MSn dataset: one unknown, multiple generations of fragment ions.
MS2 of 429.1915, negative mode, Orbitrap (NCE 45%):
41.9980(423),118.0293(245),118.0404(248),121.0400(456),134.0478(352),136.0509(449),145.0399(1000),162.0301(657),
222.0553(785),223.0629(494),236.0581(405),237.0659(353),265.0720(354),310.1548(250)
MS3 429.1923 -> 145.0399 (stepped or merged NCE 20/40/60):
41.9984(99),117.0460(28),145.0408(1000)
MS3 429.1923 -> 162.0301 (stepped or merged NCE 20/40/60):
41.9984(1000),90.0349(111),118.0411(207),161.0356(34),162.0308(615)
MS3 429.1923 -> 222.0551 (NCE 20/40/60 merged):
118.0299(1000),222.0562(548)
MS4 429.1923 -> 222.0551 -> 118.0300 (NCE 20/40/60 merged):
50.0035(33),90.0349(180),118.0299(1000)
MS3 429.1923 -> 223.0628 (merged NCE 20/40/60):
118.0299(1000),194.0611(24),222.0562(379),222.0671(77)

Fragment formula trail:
C25H25N4O3- -(C17H20N2O2)-> C8H5N2O-
C25H25N4O3- -(C18H21NO)-> C7H4N3O2-
C25H25N4O3- -(C11H17N3O)-> C14H8NO2- -(C7H4O)-> C7H4NO-
C25H25N4O3- -(C13H18O2)-> C12H7N4O-
Q: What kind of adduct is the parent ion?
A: [M-H]-
Q: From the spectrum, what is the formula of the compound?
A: C25H26N4O3
Q: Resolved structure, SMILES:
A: CCCCCOc1ccc(C2Nc3ccccc3C(=O)N2NC(=O)c2ccncc2)cc1
